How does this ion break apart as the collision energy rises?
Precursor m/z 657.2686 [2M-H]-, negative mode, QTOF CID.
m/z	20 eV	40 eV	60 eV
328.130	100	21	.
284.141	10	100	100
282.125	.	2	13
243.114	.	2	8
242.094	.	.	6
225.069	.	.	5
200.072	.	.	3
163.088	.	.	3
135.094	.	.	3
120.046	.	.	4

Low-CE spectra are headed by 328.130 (C17H18N3O4-); high-CE spectra are headed by 284.141 (C16H18N3O2-).
Fragment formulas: 328.130 C17H18N3O4-; 284.141 C16H18N3O2-; 282.125 C16H16N3O2-. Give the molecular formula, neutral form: C17H19N3O4. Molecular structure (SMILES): CC(C)Nc1ccc(C(=O)N2CCc3occc3C2C(=O)O)cn1. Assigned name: 5-{6-[(propan-2-yl)amino]pyridine-3-carbonyl}-4H,5H,6H,7H-furo[3,2-c]pyridine-4-carboxylic acid.
